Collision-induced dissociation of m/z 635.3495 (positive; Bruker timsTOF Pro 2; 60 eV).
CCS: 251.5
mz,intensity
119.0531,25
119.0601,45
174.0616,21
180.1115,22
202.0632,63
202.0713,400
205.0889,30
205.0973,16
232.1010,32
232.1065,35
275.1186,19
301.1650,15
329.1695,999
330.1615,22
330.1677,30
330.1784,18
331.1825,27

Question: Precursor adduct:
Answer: [2M+Na]+
Question: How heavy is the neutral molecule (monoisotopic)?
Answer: 306.1804
Question: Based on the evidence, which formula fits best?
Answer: C14H22N6O2
Question: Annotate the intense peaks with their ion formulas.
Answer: 329.1695 C14H22N6NaO2+; 202.0713 C9H8N5O+; 119.0601 C7H7N2+
Question: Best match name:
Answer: 3-cyclopropyl-N-{[1-(cyclopropylmethyl)-1H-1,2,3,4-tetrazol-5-yl]methyl}morpholine-4-carboxamide
Question: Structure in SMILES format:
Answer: O=C(NCc1nnnn1CC1CC1)N1CCOCC1C1CC1
